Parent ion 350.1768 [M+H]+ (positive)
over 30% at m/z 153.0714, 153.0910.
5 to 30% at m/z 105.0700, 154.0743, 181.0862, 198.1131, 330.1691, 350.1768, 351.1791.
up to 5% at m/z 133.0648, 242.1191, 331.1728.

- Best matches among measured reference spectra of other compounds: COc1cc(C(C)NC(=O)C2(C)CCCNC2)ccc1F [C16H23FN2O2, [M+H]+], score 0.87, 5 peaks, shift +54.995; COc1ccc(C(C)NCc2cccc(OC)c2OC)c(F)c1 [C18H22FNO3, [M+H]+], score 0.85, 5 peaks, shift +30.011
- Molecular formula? C19H24FNO4
- Label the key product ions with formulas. 330.1691 C19H24NO4+; 242.1191 C12H17FNO3+; 181.0862 C10H13O3+; 153.0910 C9H13O2+; 153.0714 C9H10FO+; 133.0648 C9H9O+; 105.0700 C8H9+
- What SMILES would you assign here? COc1ccccc1C(CF)NC(=O)C12CCC(C(=O)O)(CC1)CC2
- MS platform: Bruker timsTOF Pro 2
- Collision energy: 20 eV
- CCS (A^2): 183.3
